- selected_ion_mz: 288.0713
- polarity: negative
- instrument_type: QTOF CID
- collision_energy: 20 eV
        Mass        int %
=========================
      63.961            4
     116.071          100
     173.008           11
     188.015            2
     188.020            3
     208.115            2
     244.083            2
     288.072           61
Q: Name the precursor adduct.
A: [M-H]-
Q: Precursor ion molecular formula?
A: C12H15FNO4S-
Q: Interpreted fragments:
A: 173.008 C7H6FO2S-; 116.071 C5H10NO2-; 63.961 O2S-
Q: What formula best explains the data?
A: C12H16FNO4S
Q: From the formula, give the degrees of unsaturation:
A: 5
Q: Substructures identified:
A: carboxylic acid, sulfonamide, benzene ring, aryl fluoride
Q: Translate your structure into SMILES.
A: CC(C)C(NS(=O)(=O)Cc1ccc(F)cc1)C(=O)O
